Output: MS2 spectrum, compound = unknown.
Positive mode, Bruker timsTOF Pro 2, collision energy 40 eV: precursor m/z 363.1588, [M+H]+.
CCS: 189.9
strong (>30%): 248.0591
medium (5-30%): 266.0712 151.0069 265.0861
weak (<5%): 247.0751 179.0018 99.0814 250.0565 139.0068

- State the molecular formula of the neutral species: C18H23ClN4O2
- Structure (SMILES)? CCC1(NC(=O)c2nc(C(C)C)n(-c3ccccc3Cl)n2)CCOC1
- Compound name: 1-(2-chlorophenyl)-N-(3-ethyloxolan-3-yl)-5-(propan-2-yl)-1H-1,2,4-triazole-3-carboxamide
